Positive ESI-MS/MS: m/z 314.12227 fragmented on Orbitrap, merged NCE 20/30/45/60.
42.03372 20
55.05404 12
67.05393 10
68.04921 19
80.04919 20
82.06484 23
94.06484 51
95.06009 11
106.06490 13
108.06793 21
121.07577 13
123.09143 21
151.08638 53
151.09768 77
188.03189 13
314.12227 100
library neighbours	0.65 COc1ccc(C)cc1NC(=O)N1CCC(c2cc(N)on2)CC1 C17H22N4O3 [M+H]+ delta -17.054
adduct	[M+H]+
formula	C13H14F3N5O
fragments	151.09768 C7H11N4+, 151.08638 C8H11N2O+, 123.09143 C7H11N2+, 94.06484 C6H8N+, 82.06484 C5H8N+, 80.04919 C5H6N+, 68.04921 C4H6N+, 42.03372 C2H4N+
groups	tertiary amine; pyridine; trifluoromethyl
smiles	c1cc(OC2CN(CCn3ccnn3)C2)nc(C(F)(F)F)c1
